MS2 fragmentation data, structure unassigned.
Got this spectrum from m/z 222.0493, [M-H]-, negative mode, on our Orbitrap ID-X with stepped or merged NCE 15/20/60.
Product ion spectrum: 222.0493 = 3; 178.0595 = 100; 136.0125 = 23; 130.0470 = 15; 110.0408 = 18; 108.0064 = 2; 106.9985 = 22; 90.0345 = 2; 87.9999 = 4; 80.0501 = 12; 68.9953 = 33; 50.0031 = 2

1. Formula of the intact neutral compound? C7H8F3N3O2
2. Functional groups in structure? carboxylic acid; trifluoromethyl
3. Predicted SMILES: CC(C)n1nnc(C(=O)O)c1C(F)(F)F
